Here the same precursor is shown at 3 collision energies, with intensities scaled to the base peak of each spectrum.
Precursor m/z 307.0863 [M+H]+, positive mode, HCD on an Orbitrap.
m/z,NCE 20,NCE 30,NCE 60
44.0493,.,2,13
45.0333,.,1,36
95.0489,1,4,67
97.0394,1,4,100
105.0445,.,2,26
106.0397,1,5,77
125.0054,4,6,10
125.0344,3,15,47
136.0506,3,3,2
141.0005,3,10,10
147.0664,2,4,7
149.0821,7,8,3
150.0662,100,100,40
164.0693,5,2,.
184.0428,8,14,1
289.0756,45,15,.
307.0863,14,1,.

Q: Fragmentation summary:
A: 289.0756 C13H13N4O2S+; 184.0428 C8H10NO2S+; 150.0662 C7H8N3O+; 141.0005 C6H5O2S+; 125.0054 C6H5OS+; 106.0397 C5H4N3+; 44.0493 C2H6N+
Q: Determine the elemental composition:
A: C13H14N4O3S
Q: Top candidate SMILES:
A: O=C(NCCNS(=O)(=O)c1ccccc1)c1cnccn1
